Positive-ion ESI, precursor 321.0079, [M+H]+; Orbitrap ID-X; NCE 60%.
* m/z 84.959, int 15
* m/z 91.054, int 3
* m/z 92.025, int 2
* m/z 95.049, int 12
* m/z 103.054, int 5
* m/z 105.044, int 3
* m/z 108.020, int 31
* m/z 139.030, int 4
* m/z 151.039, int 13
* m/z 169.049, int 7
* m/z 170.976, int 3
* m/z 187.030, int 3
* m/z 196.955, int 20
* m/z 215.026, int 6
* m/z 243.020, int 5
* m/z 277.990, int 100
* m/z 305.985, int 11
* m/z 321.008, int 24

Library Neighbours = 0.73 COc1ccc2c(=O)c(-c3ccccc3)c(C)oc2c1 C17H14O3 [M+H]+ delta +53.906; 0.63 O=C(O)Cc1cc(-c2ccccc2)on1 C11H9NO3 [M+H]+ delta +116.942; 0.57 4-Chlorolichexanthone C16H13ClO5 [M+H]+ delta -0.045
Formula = C16H10Cl2O3
Fragments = 305.985 C15H8Cl2O3+; 277.990 C14H8Cl2O2+; 103.054 C8H7+
Neutral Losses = CH3 (a methyl radical) to 305.985
Class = Phenylpropanoids and polyketides > Flavonoids
Smiles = COc1ccc2c(=O)cc(-c3ccc(Cl)cc3Cl)oc2c1
